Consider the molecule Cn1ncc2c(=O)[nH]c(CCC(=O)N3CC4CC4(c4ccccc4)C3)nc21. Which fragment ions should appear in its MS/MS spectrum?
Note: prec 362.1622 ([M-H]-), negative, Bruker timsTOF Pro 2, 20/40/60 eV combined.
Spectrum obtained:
high (above 30% of base peak)	175.0627 [C8H7N4O-],203.0578 [C9H7N4O2-],362.1626 [C20H20N5O2-]
mid (5-30%)	79.0302,160.0388
low (below 5%)	149.0468 [C6H5N4O-]
Collision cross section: 187.7
